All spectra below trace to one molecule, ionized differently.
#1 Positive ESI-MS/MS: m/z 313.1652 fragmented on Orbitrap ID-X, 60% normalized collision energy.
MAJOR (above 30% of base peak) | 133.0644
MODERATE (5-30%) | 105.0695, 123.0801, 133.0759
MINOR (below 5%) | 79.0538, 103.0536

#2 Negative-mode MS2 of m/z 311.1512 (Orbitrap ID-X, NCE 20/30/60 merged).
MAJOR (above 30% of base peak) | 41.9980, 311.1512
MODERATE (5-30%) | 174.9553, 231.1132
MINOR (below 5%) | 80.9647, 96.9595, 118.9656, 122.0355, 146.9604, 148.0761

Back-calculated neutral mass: 312.1579 from 313.1652 as [M+H]+, 312.1585 from 311.1512 as [M-H]-.
Predicted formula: C17H20N4O2. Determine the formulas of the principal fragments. from the [M+H]+ precursor, 133.0644 C9H9O+, 105.0695 C8H9+, 103.0536 C8H7+. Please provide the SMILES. c1(C(=O)NCCCNC(=O)c2ccc(C)c(C)c2)cnccn1.
